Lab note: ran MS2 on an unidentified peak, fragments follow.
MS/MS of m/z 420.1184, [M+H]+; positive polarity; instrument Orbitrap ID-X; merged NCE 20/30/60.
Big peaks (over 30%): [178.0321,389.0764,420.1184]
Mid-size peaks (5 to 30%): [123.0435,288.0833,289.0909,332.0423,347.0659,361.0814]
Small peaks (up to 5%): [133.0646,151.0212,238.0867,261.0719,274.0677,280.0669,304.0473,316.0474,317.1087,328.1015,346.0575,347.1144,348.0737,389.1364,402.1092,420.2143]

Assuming [M+H]+, what neutral mass results? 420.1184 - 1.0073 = 419.1111 Da.
Of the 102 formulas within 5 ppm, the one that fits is C20H19F2N3O3S (-0.9 ppm, RDBE 12).
Proposed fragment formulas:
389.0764 C19H15F2N2O3S+, loss of methylamine (CH5N)
361.0814 C18H15F2N2O2S+, loss of C2H5NO
347.0659 C17H13F2N2O2S+, loss of C3H7NO
332.0423 C16H10F2N2O2S+, loss of C4H10NO
Parts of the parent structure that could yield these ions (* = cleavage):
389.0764 *C(=O)CSc1ncc(-c2ccc(OC)cc2)n1-c1ccc(OC(F)F)cc1
361.0814 *CSc1ncc(-c2ccc(OC)cc2)n1-c1ccc(OC(F)F)cc1
347.0659 *Sc1ncc(-c2ccc(OC)cc2)n1-c1ccc(OC(F)F)cc1
332.0423 *Oc1ccc(-c2cnc(S*)n2-c2ccc(OC(F)F)cc2)cc1
Formula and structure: C20H19F2N3O3S; CNC(=O)CSc1ncc(-c2ccc(OC)cc2)n1-c1ccc(OC(F)F)cc1
